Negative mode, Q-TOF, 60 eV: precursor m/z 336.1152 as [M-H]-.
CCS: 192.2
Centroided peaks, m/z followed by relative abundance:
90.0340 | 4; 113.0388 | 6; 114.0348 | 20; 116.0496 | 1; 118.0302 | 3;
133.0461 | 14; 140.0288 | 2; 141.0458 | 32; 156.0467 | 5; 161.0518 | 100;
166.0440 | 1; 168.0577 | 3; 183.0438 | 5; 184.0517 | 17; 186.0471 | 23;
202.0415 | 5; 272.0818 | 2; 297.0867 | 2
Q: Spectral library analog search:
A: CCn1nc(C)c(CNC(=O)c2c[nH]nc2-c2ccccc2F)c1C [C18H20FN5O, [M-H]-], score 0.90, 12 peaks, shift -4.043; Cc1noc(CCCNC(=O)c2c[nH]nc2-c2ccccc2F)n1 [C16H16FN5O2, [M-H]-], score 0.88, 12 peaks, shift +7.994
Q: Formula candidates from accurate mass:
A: C19H16FN3O2 (-0.5 ppm), C9H14F3N9O2 (+0.7 ppm), C13H22Cl2FN5 (-3.4 ppm), C9H17F2N9OS (-6.0 ppm), C18H21ClFNO2 (-6.0 ppm); 59 CHNOPSFCl formulas within 10 ppm
Q: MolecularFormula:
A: C19H16FN3O2
Q: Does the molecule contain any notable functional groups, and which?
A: amide; alcohol; benzene ring; pyrazole; aryl fluoride
Q: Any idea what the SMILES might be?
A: C1c2ccccc2C(NC(=O)c2c[nH]nc2-c2ccccc2F)C1O
